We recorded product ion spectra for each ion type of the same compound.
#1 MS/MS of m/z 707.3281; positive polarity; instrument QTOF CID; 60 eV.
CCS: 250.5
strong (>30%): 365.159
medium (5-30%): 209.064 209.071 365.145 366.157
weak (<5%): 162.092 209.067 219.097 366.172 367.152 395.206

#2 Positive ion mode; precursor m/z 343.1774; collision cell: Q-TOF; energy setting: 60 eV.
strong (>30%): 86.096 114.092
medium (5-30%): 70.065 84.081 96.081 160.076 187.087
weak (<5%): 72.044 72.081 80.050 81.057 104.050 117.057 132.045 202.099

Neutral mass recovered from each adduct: 342.1694 from 707.3281 as [2M+Na]+, 342.1701 from 343.1774 as [M+H]+.
Formula	C18H22N4O3
Fragments	from the [2M+Na]+ precursor, 365.159 C18H22N4NaO3+; 209.071 C13H9N2O+
Smiles	CC1CN(C)CC(c2nc(-c3cccc(N4CCCC4=O)c3)no2)O1
Name	1-(3-{5-[(2R,6R)-4,6-dimethylmorpholin-2-yl]-1,2,4-oxadiazol-3-yl}phenyl)pyrrolidin-2-one
